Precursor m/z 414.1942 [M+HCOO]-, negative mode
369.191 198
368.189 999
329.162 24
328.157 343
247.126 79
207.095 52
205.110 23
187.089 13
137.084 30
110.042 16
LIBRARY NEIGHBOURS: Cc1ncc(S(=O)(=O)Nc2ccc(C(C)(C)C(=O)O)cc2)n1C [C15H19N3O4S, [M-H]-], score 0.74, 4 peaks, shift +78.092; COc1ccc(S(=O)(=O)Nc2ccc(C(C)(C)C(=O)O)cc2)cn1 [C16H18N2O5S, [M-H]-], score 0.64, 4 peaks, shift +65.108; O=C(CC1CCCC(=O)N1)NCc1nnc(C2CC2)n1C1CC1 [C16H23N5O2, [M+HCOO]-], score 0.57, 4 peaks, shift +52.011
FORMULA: C20H24FN5O
FRAGMENTS: 368.189 C20H23FN5O-, 328.157 C17H19FN5O-, 207.095 C11H12FN2O-
SMILES: O=C(NCc1nnc(C2CC2)n1C1CC1)C1CCN(c2ccccc2F)C1
NAME: N-[(4,5-dicyclopropyl-4H-1,2,4-triazol-3-yl)methyl]-1-(2-fluorophenyl)pyrrolidine-3-carboxamide
INSTRUMENT: Bruker timsTOF Pro 2
COLLISION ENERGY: 20/40/60 eV combined
CCS: 211.8
